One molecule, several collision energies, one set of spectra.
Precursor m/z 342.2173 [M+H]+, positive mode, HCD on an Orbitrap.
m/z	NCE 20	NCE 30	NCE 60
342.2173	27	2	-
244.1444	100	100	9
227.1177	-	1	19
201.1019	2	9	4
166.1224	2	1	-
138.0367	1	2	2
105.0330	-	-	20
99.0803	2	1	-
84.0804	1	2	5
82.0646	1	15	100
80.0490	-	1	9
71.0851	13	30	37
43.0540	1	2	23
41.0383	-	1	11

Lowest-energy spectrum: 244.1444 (C14H18N3O+) on top. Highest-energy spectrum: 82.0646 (C5H8N+) on top.
Q: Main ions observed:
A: 244.1444 C14H18N3O+; 227.1177 C14H15N2O+; 105.0330 C7H5O+; 82.0646 C5H8N+; 71.0851 C5H11+; 43.0540 C3H7+; 41.0383 C3H5+
Q: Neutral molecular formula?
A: C20H27N3O2
Q: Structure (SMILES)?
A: CCC(CC)C(=O)N1CCC(Cc2nnc(-c3ccccc3)o2)CC1
